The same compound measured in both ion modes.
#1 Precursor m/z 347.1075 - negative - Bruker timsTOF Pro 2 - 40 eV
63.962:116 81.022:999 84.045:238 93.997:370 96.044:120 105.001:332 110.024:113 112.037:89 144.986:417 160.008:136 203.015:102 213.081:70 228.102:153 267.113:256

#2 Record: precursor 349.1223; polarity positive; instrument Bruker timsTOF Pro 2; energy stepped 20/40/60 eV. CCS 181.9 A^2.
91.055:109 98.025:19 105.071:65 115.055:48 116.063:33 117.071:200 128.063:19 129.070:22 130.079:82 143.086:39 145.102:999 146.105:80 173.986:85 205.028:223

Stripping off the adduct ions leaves 348.1148 from 347.1075 as [M-H]-; 348.1150 from 349.1223 as [M+H]+.
Formula: C17H20N2O4S
Fragments: from the [M+H]+ precursor, 173.986 C5H4NO4S+, 145.102 C11H13+, 130.079 C10H10+, 117.071 C9H9+, 91.055 C7H7+
Smiles: CNS(=O)(=O)c1ccc(C(=O)NC2CCCCc3ccccc32)o1
